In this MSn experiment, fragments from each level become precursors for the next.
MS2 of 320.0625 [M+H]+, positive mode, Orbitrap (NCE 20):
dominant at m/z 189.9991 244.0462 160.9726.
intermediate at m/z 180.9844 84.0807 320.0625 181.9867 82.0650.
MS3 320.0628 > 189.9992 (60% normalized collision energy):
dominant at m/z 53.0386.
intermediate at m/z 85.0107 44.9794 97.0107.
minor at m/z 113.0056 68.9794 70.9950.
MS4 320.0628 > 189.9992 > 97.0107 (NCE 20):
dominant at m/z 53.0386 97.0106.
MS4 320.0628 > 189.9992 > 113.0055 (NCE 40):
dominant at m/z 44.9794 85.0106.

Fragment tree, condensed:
C12H18NO5S2+ -(C6H10O3)-> C6H8NO2S2+ -(CH3NO2S)-> C5H5S+
formula	C12H17NO5S2
smiles	C(OC1CCN(S(=O)(=O)c2sccc2C)CC1)C(=O)O
